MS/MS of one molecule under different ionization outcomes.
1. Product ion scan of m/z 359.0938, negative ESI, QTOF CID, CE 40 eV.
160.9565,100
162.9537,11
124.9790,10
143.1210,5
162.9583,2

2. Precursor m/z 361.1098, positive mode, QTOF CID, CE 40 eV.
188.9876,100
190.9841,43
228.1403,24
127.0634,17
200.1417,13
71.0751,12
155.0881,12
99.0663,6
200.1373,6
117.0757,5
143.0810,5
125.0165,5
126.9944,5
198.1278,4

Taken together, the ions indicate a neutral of 360.1011 from 359.0938 as [M-H]-, 360.1025 from 361.1098 as [M+H]+.
- Which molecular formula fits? C16H22Cl2N2O3
- Annotate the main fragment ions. from the [M+H]+ precursor, 188.9876 C8H7Cl2O+; 143.0810 C6H11N2O2+; 127.0634 C6H9NO2+; 125.0165 C7H6Cl+; 71.0751 C4H9N+
- 2D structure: CC(Oc1ccc(Cl)cc1Cl)C(=O)N(C)CC(=O)NC(C)(C)C
